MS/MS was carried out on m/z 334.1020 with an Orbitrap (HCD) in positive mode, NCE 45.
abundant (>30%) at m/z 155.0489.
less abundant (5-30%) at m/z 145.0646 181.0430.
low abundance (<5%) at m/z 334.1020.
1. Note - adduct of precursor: [M+H]+
2. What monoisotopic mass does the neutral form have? 333.0936
3. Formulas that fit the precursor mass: C24H12FN (-2.0 ppm), C9H20ClN3O8 (+2.5 ppm), C19H15N3OS (+3.4 ppm), C12H25Cl2NO3S (+4.5 ppm), C14H21FNO3PS (-5.0 ppm); 35 CHNOPSFCl formulas within 5 ppm
4. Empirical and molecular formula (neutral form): C19H15N3OS
5. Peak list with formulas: 155.0489 C11H7O+
6. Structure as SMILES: c1(C)cc(C)nc2nc(NC(=O)c3ccc4ccccc4c3)sc12
